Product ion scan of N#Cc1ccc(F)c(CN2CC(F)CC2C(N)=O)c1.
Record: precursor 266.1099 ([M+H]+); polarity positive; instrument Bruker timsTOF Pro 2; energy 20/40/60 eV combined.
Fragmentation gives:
107.030/24 C7H4F+;108.027/4;134.041/100;221.089/95 C12H11F2N2+;266.110/12 C13H14F2N3O+
CCS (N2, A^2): 159.2
